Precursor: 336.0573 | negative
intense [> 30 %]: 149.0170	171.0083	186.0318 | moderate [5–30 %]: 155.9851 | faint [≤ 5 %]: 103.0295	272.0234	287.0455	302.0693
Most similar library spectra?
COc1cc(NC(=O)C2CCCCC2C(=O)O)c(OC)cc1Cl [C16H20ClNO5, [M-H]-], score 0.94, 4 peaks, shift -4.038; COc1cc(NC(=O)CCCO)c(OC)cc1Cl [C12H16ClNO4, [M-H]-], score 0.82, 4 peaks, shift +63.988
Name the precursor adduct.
[M-H]-
Formulas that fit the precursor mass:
C11H15NO11 (+0.2 ppm), C21H8FN3O (-1.7 ppm), C15H16ClN3O2S (-1.8 ppm); 47 CHNOPSFCl formulas within 5 ppm
Write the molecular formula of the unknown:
C15H16ClN3O2S
Functional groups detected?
methoxy, aniline nitrogen, benzene ring, pyridine, aryl chloride
Structure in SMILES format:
COc1cc(NC(=S)NCc2cccnc2)c(OC)cc1Cl
Compound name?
1-(4-chloro-2,5-dimethoxyphenyl)-3-(pyridin-3-ylmethyl)thiourea
Instrument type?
Orbitrap ID-X
Collision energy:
NCE 30
